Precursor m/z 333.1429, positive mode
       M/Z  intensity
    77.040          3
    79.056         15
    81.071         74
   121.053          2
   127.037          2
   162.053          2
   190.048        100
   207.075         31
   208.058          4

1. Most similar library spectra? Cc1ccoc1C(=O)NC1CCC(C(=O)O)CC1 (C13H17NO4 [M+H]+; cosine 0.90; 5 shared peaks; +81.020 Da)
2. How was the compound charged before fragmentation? [M+H]+
3. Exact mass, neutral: 332.1348
4. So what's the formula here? C15H19F3N2O3
5. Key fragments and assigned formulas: 207.075 C8H10F3N2O+; 190.048 C8H7F3NO+; 81.071 C6H9+
6. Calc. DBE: 6
7. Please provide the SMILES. C1(C(=O)NCc2cccc(OCC(F)(F)F)n2)CCC(O)CC1
8. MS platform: Bruker timsTOF Pro 2
9. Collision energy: 40 eV
10. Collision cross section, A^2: 175.0
